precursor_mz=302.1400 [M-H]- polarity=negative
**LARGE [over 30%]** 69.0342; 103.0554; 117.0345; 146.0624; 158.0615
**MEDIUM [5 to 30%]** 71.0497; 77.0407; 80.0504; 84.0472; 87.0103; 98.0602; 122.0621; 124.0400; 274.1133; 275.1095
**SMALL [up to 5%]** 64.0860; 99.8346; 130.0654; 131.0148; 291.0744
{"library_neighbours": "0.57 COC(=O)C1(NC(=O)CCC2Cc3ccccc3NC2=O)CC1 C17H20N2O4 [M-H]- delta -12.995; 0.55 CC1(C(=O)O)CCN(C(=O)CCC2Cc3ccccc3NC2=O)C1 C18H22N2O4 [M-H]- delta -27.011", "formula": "C17H21NO4", "fragments": "158.0615 C10H8NO-; 146.0624 C9H8NO-; 124.0400 C6H6NO2-; 117.0345 C8H5O-; 103.0554 C8H7-; 98.0602 C5H8NO-; 80.0504 C5H6N-; 69.0342 C4H5O-", "rdbe": "8", "smiles": "O=C(O)C1(O)CCN(C(=O)C2(c3ccccc3)CCC2)CC1", "instrument": "Bruker timsTOF Pro 2", "collision_energy": "60 eV", "ccs": "176.7"}
